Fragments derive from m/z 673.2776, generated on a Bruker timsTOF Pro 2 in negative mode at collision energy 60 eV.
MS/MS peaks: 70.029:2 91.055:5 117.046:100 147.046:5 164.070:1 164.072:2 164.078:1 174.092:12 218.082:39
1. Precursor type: [2M-H]-
2. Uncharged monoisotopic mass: 337.1426
3. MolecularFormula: C19H19N3O3
4. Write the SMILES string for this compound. O=C(CCn1cnc2ccccc21)NC(Cc1ccccc1)C(=O)O
